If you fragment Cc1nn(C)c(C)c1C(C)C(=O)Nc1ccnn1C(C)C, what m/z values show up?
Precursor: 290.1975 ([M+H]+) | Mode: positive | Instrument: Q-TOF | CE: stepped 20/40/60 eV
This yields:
Product m/z	int
80.0501	2
81.0577	2
82.0657	4
84.0562	4
122.0841	3
137.1077	100
165.1027	6
248.1508	31
290.1978	30
Ion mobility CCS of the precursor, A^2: 169.8
